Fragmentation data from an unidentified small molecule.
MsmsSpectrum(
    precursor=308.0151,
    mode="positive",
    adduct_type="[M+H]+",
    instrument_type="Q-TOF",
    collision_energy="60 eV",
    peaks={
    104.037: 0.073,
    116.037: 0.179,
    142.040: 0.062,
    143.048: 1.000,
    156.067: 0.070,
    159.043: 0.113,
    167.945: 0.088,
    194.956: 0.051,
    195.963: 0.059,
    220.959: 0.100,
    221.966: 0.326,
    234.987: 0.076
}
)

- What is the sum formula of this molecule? C11H10BrN5O
- Which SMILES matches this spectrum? CCn1c(-c2nonc2N)nc2cc(Br)ccc21
